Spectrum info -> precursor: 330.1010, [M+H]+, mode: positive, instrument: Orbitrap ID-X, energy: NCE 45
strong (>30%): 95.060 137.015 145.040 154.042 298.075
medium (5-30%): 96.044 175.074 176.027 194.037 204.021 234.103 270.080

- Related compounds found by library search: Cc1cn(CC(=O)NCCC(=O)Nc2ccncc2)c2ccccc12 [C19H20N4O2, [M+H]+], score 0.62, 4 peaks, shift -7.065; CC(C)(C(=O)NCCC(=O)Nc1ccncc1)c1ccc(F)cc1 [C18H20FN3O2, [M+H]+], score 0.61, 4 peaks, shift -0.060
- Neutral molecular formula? C17H16ClN3O2
- What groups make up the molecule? methoxy, benzene ring, pyridine, pyrimidine, aryl chloride
- Compound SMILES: COC(CNc1cc(=O)n2ccccc2n1)c1ccccc1Cl
